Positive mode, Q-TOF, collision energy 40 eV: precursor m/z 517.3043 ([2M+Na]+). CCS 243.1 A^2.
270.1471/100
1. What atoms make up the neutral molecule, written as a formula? C15H21NO2
